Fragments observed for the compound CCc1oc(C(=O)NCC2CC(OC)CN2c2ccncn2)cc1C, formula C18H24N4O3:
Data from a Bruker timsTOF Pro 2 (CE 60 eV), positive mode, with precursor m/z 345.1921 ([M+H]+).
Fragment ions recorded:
79.0545 69
81.0702 123
82.0656 68
108.0563 107
120.0564 381
122.0370 38
132.0563 49
136.0513 39
137.0605 999
146.0720 37
160.0879 169
192.1140 41
